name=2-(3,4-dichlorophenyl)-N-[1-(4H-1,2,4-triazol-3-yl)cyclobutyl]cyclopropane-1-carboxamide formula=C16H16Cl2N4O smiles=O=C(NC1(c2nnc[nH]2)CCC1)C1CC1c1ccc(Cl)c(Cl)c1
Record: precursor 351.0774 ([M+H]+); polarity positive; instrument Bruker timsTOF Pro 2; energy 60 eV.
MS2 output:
strong (>30%): 78.0344 [C5H4N+] 95.0609 107.0484 [C7H7O+] 115.0547 [C9H7+] 122.0713 [C6H8N3+] 178.0185
medium (5-30%): 80.0494 [C5H6N+] 82.0402 [C3H4N3+] 114.0465 [C9H6+] 120.0564 [C6H6N3+] 143.0490 [C10H7O+] 149.0157 [C9H6Cl+] 150.0236 [C9H7Cl+]
weak (<5%): 80.0368 [C4H4N2+] 83.0483 [C5H7O+] 96.0566 [C4H6N3+] 158.9758 [C7H5Cl2+]
